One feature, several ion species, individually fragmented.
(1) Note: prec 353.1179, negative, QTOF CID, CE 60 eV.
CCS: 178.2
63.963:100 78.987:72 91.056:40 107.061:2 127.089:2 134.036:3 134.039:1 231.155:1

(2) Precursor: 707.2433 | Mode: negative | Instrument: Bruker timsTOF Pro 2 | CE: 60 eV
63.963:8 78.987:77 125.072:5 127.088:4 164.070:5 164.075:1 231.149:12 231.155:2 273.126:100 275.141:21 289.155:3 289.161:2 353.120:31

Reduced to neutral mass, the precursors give 354.1252 from 353.1179 as [M-H]-; 354.1253 from 707.2433 as [2M-H]-.
Formula	C16H22N2O5S
Fragments	from the [2M-H]- precursor, 275.141 C15H19N2O3-; 273.126 C15H17N2O3-; 231.149 C14H19N2O-; 78.987 CH3O2S-; 63.963 O2S-
Smiles	CS(=O)(=O)N1CCCCC1C(=O)NCCc1cccc(C(=O)O)c1
